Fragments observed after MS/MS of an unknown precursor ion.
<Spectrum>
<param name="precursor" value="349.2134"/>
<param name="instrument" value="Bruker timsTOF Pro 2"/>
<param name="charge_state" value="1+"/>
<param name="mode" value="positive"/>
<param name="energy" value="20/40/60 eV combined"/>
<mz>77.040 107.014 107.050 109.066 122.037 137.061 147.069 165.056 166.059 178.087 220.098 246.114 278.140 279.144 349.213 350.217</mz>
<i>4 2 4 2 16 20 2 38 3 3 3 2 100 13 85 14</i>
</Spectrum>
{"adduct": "[M+H]+", "neutral_mass": "348.2049", "precursor_ion": "C19H29N2O4+", "fragments": "278.140 C15H20NO4+, 220.098 C12H14NO3+, 178.087 C10H12NO2+, 165.056 C9H9O3+, 137.061 C8H9O2+, 122.037 C7H6O2+, 107.050 C7H7O+, 77.040 C6H5+", "neutral_losses": "C4H9N (pyrrolidine) to 278.140", "diagnostic_ions": "77.040 = phenyl", "formula": "C19H28N2O4", "rdbe": "7", "groups": "amide; methoxy; tertiary amine; benzene ring; pyrrolidine", "smiles": "COc1cc(OC)cc(C(=O)N2CC(OC)CC2CN2CCCC2)c1"}
